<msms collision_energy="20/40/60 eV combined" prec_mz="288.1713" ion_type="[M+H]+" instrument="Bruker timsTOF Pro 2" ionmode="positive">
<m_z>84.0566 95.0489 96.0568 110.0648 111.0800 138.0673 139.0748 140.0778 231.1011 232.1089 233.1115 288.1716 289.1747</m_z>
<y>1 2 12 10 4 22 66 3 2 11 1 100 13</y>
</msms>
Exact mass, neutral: 287.1634. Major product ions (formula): 232.1089 C12H14N3O2+; 138.0673 C6H8N3O+; 96.0568 C4H6N3+. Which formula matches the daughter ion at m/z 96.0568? C4H6N3+. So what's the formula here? C16H21N3O2. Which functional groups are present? benzene ring. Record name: 3-[(4-tert-butylphenoxy)methyl]-5H,6H,8H-[1,2,4]triazolo[3,4-c][1,4]oxazine. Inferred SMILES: C(C)(C)(C)c1ccc(OCc2nnc3n2CCOC3)cc1.
